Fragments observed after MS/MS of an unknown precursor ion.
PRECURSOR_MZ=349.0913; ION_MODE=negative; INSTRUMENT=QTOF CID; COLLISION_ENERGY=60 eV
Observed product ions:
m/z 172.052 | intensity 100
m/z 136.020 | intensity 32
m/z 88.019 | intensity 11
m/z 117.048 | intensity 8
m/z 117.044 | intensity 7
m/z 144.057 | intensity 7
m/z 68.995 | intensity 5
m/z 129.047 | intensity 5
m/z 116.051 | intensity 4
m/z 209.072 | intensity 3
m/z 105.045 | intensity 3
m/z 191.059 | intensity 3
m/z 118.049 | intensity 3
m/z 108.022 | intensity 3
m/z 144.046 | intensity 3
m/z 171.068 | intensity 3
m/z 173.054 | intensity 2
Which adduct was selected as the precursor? [M-H]-
Precursor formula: C16H12F3N4O2-
m/z 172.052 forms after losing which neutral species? C7H6F3NO
Chemical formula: C16H13F3N4O2
Structure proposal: c1cc(OCC(F)(F)F)nc(C(=O)Nc2cc3[nH]ncc3cc2C)c1
